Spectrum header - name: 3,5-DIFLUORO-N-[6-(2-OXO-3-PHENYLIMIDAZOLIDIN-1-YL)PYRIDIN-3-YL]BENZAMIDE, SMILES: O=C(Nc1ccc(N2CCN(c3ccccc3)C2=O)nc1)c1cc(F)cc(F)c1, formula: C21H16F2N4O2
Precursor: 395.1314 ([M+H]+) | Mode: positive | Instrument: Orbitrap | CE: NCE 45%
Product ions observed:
276.094|100
395.131|52
120.080|20
118.065|17
250.079|11
137.070|7
